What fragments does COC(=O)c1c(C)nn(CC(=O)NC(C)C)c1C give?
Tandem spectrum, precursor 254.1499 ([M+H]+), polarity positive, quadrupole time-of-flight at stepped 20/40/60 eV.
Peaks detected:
68.0496 / 0.03 <C4H6N+> | 72.0443 / 0.03 <C3H6NO+> | 80.0495 / 0.04 <C5H6N+> | 96.0445 / 0.05 | 107.0602 / 0.03 <C6H7N2+> | 108.0447 / 0.05 <C6H6NO+> | 109.0762 / 0.05 <C6H9N2+> | 123.0555 / 0.03 <C6H7N2O+> | 135.0558 / 0.14 <C7H7N2O+> | 138.0554 / 0.10 <C7H8NO2+>
155.0819 / 0.03 <C7H11N2O2+> | 167.0822 / 1.00 <C8H11N2O2+> | 194.0932 / 0.29 <C9H12N3O2+> | 212.1035 / 0.18 <C9H14N3O3+> | 222.1242 / 0.11 <C11H16N3O2+> | 254.1507 / 0.62 <C12H20N3O3+>
CCS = 161.0
